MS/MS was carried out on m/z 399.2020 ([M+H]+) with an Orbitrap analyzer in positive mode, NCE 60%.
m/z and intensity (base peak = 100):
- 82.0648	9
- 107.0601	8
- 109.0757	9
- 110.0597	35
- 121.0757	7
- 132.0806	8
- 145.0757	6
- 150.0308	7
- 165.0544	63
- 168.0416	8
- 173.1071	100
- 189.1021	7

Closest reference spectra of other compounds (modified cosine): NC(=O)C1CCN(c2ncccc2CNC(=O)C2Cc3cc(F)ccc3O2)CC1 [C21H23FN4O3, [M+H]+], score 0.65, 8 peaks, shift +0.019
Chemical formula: C21H26N4O4
What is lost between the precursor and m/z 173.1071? C10H14N2O4
Structure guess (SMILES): COc1cccc(OC)c1C(=O)NCc1cccnc1N1CCC(C(N)=O)CC1
